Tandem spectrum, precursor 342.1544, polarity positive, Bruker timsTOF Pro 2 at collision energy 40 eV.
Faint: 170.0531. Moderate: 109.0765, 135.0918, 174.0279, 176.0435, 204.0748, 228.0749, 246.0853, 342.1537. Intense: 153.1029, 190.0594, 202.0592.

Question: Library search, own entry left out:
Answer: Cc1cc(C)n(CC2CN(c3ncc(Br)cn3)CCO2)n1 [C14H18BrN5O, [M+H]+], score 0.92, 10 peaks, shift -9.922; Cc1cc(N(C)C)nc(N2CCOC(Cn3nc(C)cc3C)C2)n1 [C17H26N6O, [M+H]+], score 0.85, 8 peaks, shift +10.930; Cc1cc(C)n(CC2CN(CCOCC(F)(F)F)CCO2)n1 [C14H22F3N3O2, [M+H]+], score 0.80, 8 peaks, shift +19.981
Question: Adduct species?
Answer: [M+H]+
Question: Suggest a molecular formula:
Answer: C15H18F3N5O
Question: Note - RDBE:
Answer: 8
Question: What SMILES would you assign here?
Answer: C1COC(Cn2nc(C)cc2C)CN1c1nccc(C(F)(F)F)n1
